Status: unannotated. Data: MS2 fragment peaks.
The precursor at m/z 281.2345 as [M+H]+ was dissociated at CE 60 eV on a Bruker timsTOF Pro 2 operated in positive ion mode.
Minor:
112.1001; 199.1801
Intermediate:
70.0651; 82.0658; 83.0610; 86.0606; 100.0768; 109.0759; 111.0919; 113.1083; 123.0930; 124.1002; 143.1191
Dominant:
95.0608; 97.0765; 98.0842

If [M+H]+ is correct, the neutral compound is 281.2345 - 1.0073 = 280.2272 Da.
Within 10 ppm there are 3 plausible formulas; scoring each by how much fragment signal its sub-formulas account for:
C12H29FN4O2 -0.8 ppm, 1%
C15H28N4O +3.3 ppm, 100%
C8H25FN10 +8.8 ppm, 38%
Only C15H28N4O explains m/z 100.0768, assigning it to C5H10NO+; C8H25FN10 does not.
best_formula=C15H28N4O ppm_error=+3.3 rdbe=4
Top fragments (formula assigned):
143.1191 C7H15N2O+, loss of C8H14N2
124.1002 C7H12N2+, loss of C8H17N2O
100.0768 C5H10NO+, loss of C10H19N3
98.0842 C5H10N2+, loss of C10H19N2O
97.0765 C5H9N2+, loss of C10H20N2O
95.0608 C5H7N2+, loss of C10H22N2O
86.0606 C4H8NO+, loss of C11H21N3
83.0610 C4H7N2+, loss of C11H22N2O
82.0658 C5H8N+, loss of C10H21N3O
Fragmentation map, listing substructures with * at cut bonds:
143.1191 *CN1CCN(CC(*)O)CC1
97.0765 *Cc1nccn1C
95.0608 *Cc1nccn1C
83.0610 *c1nccn1C
Our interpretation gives 3,3-dimethyl-1-{4-[(1-methyl-1H-imidazol-2-yl)methyl]piperazin-1-yl}butan-2-ol (C15H28N4O): Cn1ccnc1CN1CCN(CC(O)C(C)(C)C)CC1
